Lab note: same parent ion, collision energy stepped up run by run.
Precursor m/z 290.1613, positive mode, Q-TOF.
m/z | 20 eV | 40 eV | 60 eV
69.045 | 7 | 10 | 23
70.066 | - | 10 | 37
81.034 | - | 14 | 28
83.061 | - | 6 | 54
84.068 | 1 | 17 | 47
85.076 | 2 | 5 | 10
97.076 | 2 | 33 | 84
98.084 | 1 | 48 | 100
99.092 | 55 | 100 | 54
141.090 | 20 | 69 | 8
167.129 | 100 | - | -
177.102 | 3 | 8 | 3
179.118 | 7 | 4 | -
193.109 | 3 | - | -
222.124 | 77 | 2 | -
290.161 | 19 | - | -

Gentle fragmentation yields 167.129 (C8H15N4+) as the main ion, while stronger fragmentation makes 98.084 (C5H10N2+) the main ion.
Name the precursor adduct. [M+H]+. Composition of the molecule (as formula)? C14H19N5O2. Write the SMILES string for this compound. CN1CCN(C(=O)NCc2ccoc2)CC1c1ncc[nH]1.
